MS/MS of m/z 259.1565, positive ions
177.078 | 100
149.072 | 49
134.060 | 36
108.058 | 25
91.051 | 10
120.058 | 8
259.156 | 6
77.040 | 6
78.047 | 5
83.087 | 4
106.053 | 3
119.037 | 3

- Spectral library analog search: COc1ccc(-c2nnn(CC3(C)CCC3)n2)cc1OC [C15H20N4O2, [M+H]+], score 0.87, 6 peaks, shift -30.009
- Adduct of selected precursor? [M+H]+
- Based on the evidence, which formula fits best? C14H18N4O
- Report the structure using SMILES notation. COc1cccc(-c2nnn(CC3CCCC3)n2)c1
- MS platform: Bruker timsTOF Pro 2
- Collision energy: 20/40/60 eV combined
